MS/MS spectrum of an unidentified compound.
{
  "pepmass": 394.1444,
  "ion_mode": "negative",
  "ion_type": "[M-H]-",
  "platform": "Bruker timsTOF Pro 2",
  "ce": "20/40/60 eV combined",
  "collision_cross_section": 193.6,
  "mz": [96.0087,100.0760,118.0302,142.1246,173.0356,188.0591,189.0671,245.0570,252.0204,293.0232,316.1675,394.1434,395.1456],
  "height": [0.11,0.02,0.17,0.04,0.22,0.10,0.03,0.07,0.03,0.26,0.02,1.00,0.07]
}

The [M-H]- assignment implies a neutral mass of 394.1444 + 1.0073 = 395.1517 Da.
Accurate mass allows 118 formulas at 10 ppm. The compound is C18H25N3O5S (+0.5 ppm, 8 rings plus double bonds).
Diagnostic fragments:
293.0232 C12H9N2O5S-, loss of C6H15N
173.0356 C9H5N2O2-, loss of C9H19NO3S
142.1246 C8H16NO-, loss of C10H8N2O4S
Bond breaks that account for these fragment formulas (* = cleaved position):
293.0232 *C(=O)CS(=O)(=O)Cc1nc(-c2cccc(OC)c2)no1
173.0356 *c1nc(-c2cccc(OC)c2)no1
142.1246 *CC(=O)N(C(C)C)C(C)C
Verdict: C(=O)(CS(=O)(=O)Cc1nc(-c2cccc(OC)c2)no1)N(C(C)C)C(C)C (formula C18H25N3O5S).
